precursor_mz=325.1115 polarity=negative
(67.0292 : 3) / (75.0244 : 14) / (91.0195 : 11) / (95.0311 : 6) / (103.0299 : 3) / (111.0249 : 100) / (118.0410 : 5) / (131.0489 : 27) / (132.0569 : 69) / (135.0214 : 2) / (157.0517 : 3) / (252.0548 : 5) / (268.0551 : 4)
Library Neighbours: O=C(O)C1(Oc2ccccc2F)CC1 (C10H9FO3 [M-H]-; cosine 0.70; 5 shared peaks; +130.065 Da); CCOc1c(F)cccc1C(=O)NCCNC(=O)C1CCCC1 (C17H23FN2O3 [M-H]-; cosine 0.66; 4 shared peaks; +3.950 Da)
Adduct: [M-H]-
Candidate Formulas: C16H22O5S (-0.1 ppm), C11H20ClF5N2O (+1.1 ppm), C9H22N6O3S2 (-2.2 ppm), C17H15FN4O2 (+2.7 ppm); 55 CHNOPSFCl formulas within 10 ppm
Formula: C17H15FN4O2
Fragments: 131.0489 C9H7O-, 111.0249 C6H4FO-, 75.0244 C6H3-
Rdbe: 12
Smiles: CCOc1c(F)cccc1C(=O)Nc1cnccc1-n1cccn1
Instrument: Bruker timsTOF Pro 2
Collision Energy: 60 eV
Ccs: 172.8
